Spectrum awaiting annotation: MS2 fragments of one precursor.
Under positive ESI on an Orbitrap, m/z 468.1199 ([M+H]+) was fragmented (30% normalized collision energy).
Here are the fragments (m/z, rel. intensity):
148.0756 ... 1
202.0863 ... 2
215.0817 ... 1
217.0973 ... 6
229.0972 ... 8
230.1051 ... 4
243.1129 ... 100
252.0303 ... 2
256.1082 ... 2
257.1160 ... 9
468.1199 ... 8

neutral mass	467.1127
formula	C21H20F3N3O4S
rdbe	12
smiles	CCOc1ccc(-c2ccc(=O)n(CCNS(=O)(=O)c3ccccc3C(F)(F)F)n2)cc1
